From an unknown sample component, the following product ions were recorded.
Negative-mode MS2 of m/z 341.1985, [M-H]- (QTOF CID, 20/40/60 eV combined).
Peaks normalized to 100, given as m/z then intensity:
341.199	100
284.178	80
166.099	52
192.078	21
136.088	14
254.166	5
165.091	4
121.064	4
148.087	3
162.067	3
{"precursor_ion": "C19H25N4O2-", "fragments": "284.178 C17H22N3O-, 192.078 C9H10N3O2-, 166.099 C8H12N3O-, 148.087 C8H10N3-, 136.088 C7H10N3-", "formula": "C19H26N4O2", "groups": "amide; benzene ring", "smiles": "CC(C)c1cccc(N(C)C(=O)Cc2nnc(C3CCOCC3)[nH]2)c1"}
